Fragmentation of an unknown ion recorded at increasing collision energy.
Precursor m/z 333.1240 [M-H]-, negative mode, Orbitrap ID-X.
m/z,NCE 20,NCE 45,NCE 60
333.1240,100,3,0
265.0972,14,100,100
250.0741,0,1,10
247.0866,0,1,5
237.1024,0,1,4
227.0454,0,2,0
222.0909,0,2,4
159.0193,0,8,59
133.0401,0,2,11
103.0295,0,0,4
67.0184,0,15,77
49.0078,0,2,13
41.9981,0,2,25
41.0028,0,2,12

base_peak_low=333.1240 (C20H17N2O3-); base_peak_high=265.0972 (C16H13N2O2-)
What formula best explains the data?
C20H18N2O3
What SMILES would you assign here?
CCc1ccc(C(=O)Nc2cccc(NC(=O)c3ccco3)c2)cc1
What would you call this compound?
N-{3-[(4-ethylbenzoyl)amino]phenyl}-2-furamide
